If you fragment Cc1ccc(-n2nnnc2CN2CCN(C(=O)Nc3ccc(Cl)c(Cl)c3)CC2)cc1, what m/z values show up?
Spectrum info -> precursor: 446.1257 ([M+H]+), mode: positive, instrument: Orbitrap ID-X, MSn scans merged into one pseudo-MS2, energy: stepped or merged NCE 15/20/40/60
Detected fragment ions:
> 30 %: m/z 99.091 [C5H11N2+]	259.166 [C13H19N6+]	286.051 [C12H14Cl2N3O+]
5–30 %: m/z 42.034 [C2H4N+]	56.049 [C3H6N+]	70.065 [C4H8N+]
≤ 5 %: m/z 44.049 [C2H6N+]	84.068 [C4H8N2+]	97.076 [C5H9N2+]	113.071 [C5H9N2O+]	159.055 [C9H7N2O+]	159.971 [C6H4Cl2N+]
